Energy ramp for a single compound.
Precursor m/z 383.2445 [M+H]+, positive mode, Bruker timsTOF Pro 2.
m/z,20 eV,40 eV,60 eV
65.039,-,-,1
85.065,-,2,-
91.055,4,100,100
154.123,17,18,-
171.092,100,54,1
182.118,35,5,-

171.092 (C11H11N2+) is most intense at low collision energy but is overtaken by 91.055 (C7H7+) at high collision energy.
fragments: 182.118 C10H16NO2+, 171.092 C11H11N2+, 154.123 C9H16NO+, 91.055 C7H7+
formula: C22H30N4O2
smiles: CN(Cc1cnn(Cc2ccccc2)c1)C(=O)C1CCCN1C(=O)C(C)(C)C
